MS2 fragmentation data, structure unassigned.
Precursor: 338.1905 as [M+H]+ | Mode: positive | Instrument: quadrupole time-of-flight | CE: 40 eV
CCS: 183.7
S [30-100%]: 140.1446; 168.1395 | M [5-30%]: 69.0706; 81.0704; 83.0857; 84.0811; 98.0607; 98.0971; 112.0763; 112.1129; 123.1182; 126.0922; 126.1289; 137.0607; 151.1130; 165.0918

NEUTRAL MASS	337.1824
PRECURSOR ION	C17H28N3O2S+
FRAGMENTS	168.1395 C10H18NO+, 140.1446 C9H18N+, 83.0857 C6H11+
FORMULA	C17H27N3O2S
RDBE	6
GROUPS	amide; urea; thiophene
SMILES	CCCC1CCCN(C(=O)CC(NC(N)=O)c2cccs2)CC1
